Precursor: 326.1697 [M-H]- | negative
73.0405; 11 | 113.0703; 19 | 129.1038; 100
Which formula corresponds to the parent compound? C16H23F2N3O2
Tentative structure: CCC(NC(=O)NCC(=O)NC(C)(C)C)c1cc(F)ccc1F
Annotated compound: N-tert-butyl-2-({[1-(2,5-difluorophenyl)propyl]carbamoyl}amino)acetamide
Instrument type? Bruker timsTOF Pro 2
Collision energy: 60 eV
Collision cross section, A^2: 177.8
